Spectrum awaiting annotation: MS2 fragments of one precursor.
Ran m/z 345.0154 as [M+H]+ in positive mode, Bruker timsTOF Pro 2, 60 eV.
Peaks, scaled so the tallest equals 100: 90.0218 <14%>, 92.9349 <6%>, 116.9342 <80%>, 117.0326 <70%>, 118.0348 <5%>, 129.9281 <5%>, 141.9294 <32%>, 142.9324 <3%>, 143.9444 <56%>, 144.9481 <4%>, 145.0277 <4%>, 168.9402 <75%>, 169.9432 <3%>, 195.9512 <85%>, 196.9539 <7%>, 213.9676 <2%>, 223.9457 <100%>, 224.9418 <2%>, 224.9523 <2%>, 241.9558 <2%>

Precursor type [M+H]+; M(neutral) = 345.0154 - 1.0073 = 344.0081 Da.
Elemental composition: C12H11BrF2N4O, -0.9 ppm, RDBE 8.
Peak-by-peak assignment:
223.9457 C7H3BrN3O+, loss of C5H9F2N
145.0277 C7H3N3O+, loss of C5H9BrF2N
Fragment-to-structure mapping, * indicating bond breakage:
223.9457 *C(=O)c1cc2ncc(Br)cn2n1
145.0277 *C(=O)c1cc2ncc(*)cn2n1
The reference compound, N(CC(F)F)(C(=O)c1cc2ncc(Br)cn2n1)C1CC1, has the formula C12H11BrF2N4O.
